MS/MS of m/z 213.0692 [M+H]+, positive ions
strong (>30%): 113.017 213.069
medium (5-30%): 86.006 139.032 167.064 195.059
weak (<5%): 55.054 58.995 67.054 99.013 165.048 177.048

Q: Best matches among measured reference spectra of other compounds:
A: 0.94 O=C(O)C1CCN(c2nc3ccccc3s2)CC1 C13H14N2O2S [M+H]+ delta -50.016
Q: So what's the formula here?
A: C9H12N2O2S
Q: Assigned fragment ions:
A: 195.059 C9H11N2OS+; 167.064 C8H11N2S+; 139.032 C6H7N2S+; 113.017 C4H5N2S+; 86.006 C3H4NS+; 55.054 C4H7+
Q: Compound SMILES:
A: O=C(O)C1CCN(c2nccs2)CC1
Q: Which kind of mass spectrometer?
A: Orbitrap ID-X
Q: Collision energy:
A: merged NCE 20/45/60
